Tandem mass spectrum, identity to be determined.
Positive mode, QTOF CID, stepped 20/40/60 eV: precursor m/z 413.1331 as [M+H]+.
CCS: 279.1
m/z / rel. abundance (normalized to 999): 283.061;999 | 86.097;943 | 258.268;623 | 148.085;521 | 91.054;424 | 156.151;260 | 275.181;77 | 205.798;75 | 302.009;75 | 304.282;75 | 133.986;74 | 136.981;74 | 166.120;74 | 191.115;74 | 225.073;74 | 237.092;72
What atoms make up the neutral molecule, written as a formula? C22H21FN2O3S
Compound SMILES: COCc1c(C(=O)N2CCNC(=O)C2c2ccccc2C)sc2cccc(F)c12
